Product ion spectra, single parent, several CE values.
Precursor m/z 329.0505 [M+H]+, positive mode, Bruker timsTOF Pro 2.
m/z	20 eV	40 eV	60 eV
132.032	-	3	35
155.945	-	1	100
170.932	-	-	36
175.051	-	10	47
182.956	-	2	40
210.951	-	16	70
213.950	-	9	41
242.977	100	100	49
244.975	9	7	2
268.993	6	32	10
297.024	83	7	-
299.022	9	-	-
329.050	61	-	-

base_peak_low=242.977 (C8H8BrN2O2+); base_peak_high=155.945 (C5H3BrN+)
FORMULA: C13H17BrN2O3
SMILES: COC(=O)c1ccnc(N2CCC(OC)CC2)c1Br
